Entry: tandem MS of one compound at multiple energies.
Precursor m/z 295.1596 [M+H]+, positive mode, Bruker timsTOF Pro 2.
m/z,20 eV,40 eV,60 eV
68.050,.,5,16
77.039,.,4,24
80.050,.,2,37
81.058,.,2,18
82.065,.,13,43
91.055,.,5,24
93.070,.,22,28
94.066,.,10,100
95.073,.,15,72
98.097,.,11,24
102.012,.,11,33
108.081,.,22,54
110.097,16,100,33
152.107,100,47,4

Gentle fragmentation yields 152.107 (C9H14NO+) as the main ion, while stronger fragmentation makes 94.066 (C6H8N+) the main ion.
FRAGMENTS	152.107 C9H14NO+, 110.097 C7H12N+, 108.081 C7H10N+, 102.012 C2H4N3S+, 98.097 C6H12N+, 95.073 C6H9N+, 94.066 C6H8N+, 82.065 C5H8N+
FORMULA	C14H22N4OS
SMILES	CC(Sc1nncn1C(C)C)c1ncc(C(C)(C)C)o1
NAME	3-{[1-(5-tert-butyl-1,3-oxazol-2-yl)ethyl]sulfanyl}-4-(propan-2-yl)-4H-1,2,4-triazole
